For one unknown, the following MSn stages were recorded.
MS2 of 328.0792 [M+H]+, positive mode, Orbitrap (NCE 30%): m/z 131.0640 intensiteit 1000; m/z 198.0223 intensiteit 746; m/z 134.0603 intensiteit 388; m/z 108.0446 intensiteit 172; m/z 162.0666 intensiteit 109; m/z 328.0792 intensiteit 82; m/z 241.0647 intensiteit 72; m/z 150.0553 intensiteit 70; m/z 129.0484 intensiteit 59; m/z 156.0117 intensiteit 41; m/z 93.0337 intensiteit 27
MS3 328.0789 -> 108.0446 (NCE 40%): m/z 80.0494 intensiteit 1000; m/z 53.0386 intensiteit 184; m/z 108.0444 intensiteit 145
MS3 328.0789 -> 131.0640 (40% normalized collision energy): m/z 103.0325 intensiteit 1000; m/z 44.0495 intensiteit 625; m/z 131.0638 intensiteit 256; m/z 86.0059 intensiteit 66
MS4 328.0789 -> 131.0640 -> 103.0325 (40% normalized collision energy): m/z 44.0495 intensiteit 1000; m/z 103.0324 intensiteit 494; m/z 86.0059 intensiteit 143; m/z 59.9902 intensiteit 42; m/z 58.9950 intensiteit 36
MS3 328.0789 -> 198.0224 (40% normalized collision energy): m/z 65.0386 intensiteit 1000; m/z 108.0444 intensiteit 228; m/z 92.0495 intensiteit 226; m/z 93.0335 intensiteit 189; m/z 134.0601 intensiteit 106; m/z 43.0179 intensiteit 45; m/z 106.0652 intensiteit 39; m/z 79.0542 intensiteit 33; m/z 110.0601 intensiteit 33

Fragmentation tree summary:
C13H18N3O3S2+ -(C8H7NO3S)-> C5H11N2S+ -(C2H4)-> C3H7N2S+
C13H18N3O3S2+ -(C5H10N2S)-> C8H8NO3S+
1. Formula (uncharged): C13H17N3O3S2
2. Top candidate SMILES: CCSC1=NCCN1S(=O)(=O)c1ccc(NC(C)=O)cc1
